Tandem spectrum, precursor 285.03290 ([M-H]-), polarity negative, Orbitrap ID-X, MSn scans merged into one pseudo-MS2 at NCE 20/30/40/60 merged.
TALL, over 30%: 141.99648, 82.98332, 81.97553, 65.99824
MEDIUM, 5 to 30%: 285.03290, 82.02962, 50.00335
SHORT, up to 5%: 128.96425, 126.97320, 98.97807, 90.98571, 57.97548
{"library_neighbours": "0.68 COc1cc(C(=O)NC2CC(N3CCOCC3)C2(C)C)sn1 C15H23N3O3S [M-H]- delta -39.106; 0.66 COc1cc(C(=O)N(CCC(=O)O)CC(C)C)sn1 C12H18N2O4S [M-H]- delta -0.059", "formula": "C14H10N2O3S", "fragments": "141.99648 C5H4NO2S-; 82.98332 C3HNS-; 81.97553 C3NS-", "rdbe": "11", "smiles": "COC(=O)c1csc(C(=O)c2c[nH]c3ccccc23)n1"}
